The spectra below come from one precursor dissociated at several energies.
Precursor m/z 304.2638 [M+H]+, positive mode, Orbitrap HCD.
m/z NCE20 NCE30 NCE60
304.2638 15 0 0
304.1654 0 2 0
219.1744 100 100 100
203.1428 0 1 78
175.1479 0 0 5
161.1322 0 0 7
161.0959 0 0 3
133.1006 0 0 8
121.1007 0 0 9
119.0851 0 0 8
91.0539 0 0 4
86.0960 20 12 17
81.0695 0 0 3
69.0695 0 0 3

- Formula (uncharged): C20H33NO
- Please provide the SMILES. CC(C)(C)c1cc(CN2CCCCC2)cc(C(C)(C)C)c1O
